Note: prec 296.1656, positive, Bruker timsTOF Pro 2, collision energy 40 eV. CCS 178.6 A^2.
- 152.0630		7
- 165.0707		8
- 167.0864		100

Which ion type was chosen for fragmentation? [M+H]+. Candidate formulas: C16H22FNO3 (-0.2 ppm), C19H21NO2 (+3.7 ppm), C11H25N3O4S (+5.9 ppm); 17 CHNOPSFCl formulas within 10 ppm. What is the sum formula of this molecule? C19H21NO2. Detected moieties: carboxylic acid, tertiary amine, benzene ring, piperidine. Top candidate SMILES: O=C(O)C1CCCN(Cc2ccc(-c3ccccc3)cc2)C1. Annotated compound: 1-({[1,1'-biphenyl]-4-yl}methyl)piperidine-3-carboxylic acid.
